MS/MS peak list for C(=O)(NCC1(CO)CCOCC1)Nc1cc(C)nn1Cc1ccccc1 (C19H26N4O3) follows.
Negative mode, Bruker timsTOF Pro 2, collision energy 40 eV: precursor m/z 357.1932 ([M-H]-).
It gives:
strong (>30%): 95.049 [C6H7O-] 113.060 [C6H9O2-] 186.104 [C11H12N3-]
medium (5-30%): 108.057 [C5H6N3-] 184.087 [C11H10N3-]
weak (<5%): 83.051 [C5H7O-] 170.083 [C8H12NO3-]
